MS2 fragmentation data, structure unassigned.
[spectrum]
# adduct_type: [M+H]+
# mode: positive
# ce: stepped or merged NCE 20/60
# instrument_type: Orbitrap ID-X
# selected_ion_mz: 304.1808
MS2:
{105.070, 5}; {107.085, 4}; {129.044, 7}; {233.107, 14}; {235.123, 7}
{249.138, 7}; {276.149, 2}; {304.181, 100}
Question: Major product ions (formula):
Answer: 235.123 C16H15N2+; 233.107 C16H13N2+; 129.044 C8H5N2+
Question: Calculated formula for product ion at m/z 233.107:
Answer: C16H13N2+
Question: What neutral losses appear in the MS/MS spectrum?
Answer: C4H9N (pyrrolidine) to 233.107
Question: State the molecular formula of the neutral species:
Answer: C20H21N3
Question: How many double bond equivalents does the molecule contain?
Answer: 12
Question: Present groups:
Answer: aniline nitrogen, benzene ring, pyrrolidine
Question: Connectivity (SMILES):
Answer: Cc1ccc(-c2nnc(N3CCCC3)c3ccccc23)cc1C
Question: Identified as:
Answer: 1-(3,4-dimethylphenyl)-4-(1-pyrrolidinyl)phthalazine
